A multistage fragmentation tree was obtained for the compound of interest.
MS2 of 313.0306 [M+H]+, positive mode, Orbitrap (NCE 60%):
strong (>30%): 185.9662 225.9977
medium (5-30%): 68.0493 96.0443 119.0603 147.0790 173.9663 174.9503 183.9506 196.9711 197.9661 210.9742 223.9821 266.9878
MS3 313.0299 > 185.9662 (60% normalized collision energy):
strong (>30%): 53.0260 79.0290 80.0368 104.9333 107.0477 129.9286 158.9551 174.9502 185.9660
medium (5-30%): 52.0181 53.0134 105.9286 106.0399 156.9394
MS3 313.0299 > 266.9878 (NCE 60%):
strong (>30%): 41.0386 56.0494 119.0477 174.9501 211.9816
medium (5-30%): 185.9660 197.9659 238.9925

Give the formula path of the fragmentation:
C11H14BrN4O2+ -(C6H9NO2)-> C5H5BrN3+
C11H14BrN4O2+ -(C2H6O)-> C9H8BrN4O+
Question: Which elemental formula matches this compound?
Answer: C11H13BrN4O2
Question: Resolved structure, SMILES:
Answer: O=C1OCCN1C1CCN(c2ncc(Br)cn2)C1
